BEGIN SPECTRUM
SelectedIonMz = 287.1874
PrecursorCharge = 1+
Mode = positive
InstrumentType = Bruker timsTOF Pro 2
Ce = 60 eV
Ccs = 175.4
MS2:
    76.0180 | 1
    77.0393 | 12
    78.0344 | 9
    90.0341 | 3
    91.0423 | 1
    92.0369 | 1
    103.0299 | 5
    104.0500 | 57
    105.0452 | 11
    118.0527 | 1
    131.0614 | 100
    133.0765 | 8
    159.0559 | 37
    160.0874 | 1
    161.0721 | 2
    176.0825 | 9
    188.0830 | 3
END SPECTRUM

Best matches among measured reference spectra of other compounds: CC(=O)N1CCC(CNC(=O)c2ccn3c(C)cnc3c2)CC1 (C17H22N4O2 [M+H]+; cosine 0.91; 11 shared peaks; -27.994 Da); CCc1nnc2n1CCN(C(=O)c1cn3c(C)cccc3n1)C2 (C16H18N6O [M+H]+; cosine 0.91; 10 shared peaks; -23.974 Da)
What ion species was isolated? [M+H]+
Possible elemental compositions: C16H22N4O (+2.7 ppm), C11H22F4N4 (+7.2 ppm), C15H26O5 (+7.3 ppm); 11 CHNOPSFCl formulas within 10 ppm
Formula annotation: C16H22N4O
Identify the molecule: 3-methyl-N-[(3-methylpiperidin-3-yl)methyl]imidazo[1,2-a]pyridine-7-carboxamide
Suggested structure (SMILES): Cc1cnc2cc(C(=O)NCC3(C)CCCNC3)ccn12
